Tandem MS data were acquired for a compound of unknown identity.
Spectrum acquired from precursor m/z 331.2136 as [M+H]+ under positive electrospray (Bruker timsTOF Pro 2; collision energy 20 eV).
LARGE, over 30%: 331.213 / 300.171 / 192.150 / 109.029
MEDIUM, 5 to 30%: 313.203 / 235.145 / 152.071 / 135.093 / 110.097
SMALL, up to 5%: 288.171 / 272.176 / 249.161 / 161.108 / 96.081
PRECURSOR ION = C18H27N4O2+
FRAGMENTS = 300.171 C17H22N3O2+; 192.150 C11H18N3+; 152.071 C8H10NO2+; 110.097 C7H12N+; 109.029 C6H5O2+
FORMULA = C18H26N4O2
RDBE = 8
GROUPS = amide, tertiary amine, piperidine, furan, pyrazole
SMILES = C1CCN(C)C(c2ccnn2C)C1CN(C)C(=O)c1coc(C)c1
